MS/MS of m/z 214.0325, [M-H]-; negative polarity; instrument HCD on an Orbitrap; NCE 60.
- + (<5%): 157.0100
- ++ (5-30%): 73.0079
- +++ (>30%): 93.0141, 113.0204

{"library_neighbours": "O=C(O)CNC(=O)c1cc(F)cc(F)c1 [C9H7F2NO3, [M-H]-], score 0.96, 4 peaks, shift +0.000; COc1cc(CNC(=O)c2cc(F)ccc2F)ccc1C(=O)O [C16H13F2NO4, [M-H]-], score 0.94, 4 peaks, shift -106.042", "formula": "C9H7F2NO3", "smiles": "O=C(O)CNC(=O)c1ccc(F)c(F)c1"}
